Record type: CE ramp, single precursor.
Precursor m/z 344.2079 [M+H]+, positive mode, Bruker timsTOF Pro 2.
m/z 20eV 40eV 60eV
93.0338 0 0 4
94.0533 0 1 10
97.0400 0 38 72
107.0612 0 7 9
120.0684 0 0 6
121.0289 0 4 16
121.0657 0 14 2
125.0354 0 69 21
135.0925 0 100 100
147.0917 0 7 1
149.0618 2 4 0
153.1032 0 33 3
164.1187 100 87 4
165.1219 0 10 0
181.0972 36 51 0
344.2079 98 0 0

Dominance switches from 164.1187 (C9H14N3+) to 135.0925 (C8H11N2+) across the collision energy range.
- What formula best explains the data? C18H25N5O2
- Structure, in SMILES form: CC(C)Cn1[nH]c(CC(=O)N2CCCC(c3ncccn3)C2)cc1=O
